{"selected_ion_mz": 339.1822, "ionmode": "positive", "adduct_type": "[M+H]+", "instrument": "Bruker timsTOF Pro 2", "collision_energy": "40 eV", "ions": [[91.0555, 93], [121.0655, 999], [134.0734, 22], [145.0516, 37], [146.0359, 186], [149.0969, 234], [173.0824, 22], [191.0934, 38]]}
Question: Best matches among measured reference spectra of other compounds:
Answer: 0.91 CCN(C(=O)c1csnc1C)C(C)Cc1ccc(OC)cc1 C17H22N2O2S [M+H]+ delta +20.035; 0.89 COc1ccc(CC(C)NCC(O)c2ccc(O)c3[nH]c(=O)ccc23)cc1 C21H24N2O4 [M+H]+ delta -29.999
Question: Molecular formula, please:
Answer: C19H22N4O2
Question: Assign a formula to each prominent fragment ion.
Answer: 149.0969 C10H13O+, 146.0359 C7H4N3O+, 121.0655 C8H9O+
Question: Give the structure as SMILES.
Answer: CCN(C(=O)c1cn2cccnc2n1)C(C)Cc1ccc(OC)cc1
